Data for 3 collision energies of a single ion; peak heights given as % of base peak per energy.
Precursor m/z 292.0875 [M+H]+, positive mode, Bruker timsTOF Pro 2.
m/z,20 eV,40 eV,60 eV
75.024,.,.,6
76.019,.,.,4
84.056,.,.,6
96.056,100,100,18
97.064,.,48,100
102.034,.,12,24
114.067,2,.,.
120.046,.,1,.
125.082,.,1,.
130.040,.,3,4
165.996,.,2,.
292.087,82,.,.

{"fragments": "102.034 C7H4N+; 96.056 C4H6N3+", "formula": "C12H13N5O2S", "smiles": "Cc1n[nH]c(CN(C)S(=O)(=O)c2cccc(C#N)c2)n1"}
